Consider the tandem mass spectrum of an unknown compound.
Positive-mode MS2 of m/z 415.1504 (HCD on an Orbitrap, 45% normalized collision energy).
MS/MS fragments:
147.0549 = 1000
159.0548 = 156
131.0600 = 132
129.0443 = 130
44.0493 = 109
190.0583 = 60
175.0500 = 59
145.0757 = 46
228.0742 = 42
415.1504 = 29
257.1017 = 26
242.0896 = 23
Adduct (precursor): [M+H]+. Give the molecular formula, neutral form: C20H17F3N6O. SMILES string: O=C(c1cnc2ccccc2n1)N1CC2CN(c3nccc(C(F)(F)F)n3)CC2C1.
